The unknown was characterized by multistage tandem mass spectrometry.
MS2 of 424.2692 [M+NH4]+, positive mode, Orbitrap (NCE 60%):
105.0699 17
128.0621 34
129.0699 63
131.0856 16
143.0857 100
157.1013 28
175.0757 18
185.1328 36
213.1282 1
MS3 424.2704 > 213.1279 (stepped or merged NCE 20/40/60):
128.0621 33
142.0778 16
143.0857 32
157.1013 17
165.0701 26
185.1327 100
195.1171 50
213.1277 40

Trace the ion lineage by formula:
C23H38NO6+ -(C8H21NO5)-> C15H17O+
1. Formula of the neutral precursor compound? C23H34O6
2. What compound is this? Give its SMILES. C=C1C(=O)OC2CC(C)=C(C(C)CCCOC(C)=O)C(OC(=O)CC(C)CC)C12
